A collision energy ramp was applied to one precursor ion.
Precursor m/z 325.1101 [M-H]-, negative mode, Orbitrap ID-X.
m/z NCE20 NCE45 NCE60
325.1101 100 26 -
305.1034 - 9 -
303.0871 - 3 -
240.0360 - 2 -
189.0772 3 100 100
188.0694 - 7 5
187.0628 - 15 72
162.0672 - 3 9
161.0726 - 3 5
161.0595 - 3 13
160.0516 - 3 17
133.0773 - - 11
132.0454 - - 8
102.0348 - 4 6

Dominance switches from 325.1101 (C17H14FN4O2-) to 189.0772 (C9H9N4O-) across the collision energy range.
1. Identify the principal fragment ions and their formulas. 189.0772 C9H9N4O-, 187.0628 C9H7N4O-, 161.0595 C8H7N3O-, 160.0516 C8H6N3O-
2. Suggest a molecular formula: C17H15FN4O2
3. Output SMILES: O=C(Cc1ccccc1F)N1CCc2c(nc3cc[nH]n3c2=O)C1
4. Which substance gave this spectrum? 6-[2-(2-fluorophenyl)acetyl]-5,6,7,8-tetrahydropyrazolo[1,5-a]pyrido[3,4-d]pyrimidin-9(1H)-one
